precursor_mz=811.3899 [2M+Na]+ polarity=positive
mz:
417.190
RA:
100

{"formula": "C22H26N4O3", "fragments": "417.190 C22H26N4NaO3+", "rdbe": "12", "instrument": "Bruker timsTOF Pro 2", "collision_energy": "20/40/60 eV combined", "ccs": "274.0"}
